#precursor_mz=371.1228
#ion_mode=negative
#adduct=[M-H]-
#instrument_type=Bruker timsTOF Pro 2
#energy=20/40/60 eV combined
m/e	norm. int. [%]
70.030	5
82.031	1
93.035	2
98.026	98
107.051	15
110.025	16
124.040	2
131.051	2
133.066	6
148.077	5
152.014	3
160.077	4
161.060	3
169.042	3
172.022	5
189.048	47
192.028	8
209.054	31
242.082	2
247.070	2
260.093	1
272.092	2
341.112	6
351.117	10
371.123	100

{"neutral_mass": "372.1297", "precursor_ion": "C17H18F3N2O4-", "neutral_losses": "FH (hydrogen fluoride) to 351.117", "formula": "C17H19F3N2O4", "groups": "amide; lactam; alcohol; benzene ring; trifluoromethyl", "smiles": "O=C(NC1(CO)COc2ccccc2C1)C1CC(=O)N(CC(F)(F)F)C1", "name": "N-[3-(hydroxymethyl)-3,4-dihydro-2H-1-benzopyran-3-yl]-5-oxo-1-(2,2,2-trifluoroethyl)pyrrolidine-3-carboxamide"}
